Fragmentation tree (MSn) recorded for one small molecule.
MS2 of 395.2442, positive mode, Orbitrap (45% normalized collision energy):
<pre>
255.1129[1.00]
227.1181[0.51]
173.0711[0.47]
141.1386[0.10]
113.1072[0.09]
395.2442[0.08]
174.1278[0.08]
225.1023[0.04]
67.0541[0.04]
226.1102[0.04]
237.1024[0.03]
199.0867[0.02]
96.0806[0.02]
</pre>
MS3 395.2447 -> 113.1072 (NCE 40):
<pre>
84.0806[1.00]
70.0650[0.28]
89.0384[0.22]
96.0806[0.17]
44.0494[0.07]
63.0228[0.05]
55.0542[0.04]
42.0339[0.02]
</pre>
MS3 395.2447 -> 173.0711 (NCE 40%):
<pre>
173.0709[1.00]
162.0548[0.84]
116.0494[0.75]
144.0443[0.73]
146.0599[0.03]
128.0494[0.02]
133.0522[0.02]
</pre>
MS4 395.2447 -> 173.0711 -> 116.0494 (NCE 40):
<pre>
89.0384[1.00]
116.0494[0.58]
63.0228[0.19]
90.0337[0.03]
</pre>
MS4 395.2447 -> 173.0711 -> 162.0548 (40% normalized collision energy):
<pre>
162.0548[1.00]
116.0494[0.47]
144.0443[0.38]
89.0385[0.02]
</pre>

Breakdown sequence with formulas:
C23H31N4O2+ -(C17H18N2O2)-> C6H13N2+
C23H31N4O2+ -(C13H22N2O)-> C10H9N2O+ -(C2H3NO)-> C8H6N+
Adduct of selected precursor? [M+H]+. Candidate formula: C23H30N4O2. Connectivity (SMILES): O=C(C1CCN(c2ccc3cccc(O)c3n2)CC1)N1CCC(N2CCCC2)C1.
